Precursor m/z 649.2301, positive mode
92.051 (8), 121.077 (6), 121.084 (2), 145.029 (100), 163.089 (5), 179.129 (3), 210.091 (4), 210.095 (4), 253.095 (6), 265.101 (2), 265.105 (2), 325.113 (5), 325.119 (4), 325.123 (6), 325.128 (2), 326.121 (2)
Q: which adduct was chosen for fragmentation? [2M+H]+. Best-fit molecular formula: C18H16N2O4. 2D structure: O=C(c1coc2ccccc12)N(CCC(=O)O)Cc1cccnc1. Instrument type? Bruker timsTOF Pro 2. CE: 60 eV. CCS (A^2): 239.5.
